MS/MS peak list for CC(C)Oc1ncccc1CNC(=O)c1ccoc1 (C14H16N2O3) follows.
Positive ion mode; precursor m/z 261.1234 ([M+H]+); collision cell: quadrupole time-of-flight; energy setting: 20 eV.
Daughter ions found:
80.0520   3
108.0452   100
150.0923   53
202.0499   9
219.0772   14
261.1246   6
